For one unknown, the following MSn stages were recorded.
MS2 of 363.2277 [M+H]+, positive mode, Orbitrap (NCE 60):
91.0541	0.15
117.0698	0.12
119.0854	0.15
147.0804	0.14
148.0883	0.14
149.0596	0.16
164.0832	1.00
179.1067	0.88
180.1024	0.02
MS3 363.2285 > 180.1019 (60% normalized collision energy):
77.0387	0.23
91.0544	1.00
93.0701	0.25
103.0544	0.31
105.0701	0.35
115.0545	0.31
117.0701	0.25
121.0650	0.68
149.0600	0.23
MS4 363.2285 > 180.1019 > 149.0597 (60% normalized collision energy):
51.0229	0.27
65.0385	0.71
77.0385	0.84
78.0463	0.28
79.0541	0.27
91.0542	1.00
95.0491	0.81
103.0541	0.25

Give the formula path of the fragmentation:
C20H31N2O4+ -(C10H17NO2)-> C10H14NO2+ -(CH5N)-> C9H9O2+
{"formula": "C20H30N2O4", "smiles": "O1CCN(CC(=O)NC(C)c2cc(OC)c(OC)cc2C)CC12CCC2"}
